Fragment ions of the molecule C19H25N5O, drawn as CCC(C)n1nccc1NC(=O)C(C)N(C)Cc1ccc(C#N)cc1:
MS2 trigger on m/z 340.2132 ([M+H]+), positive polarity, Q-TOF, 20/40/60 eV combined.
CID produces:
89.0391/0.07,116.0504/0.84,140.1189/0.04,173.1085/1.00,284.1507/0.03,340.2138/0.15
Collision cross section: 189.2
